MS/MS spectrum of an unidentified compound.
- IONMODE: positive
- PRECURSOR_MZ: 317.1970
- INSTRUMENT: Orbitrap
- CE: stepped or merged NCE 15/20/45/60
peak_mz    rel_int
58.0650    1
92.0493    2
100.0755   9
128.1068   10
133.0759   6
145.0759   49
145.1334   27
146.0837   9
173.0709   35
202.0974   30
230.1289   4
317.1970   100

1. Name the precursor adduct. [M+H]+
2. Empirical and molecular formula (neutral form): C17H24N4O2
3. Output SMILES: Cc1nc2ccccc2n1CC(=O)NCCCN1CCOCC1
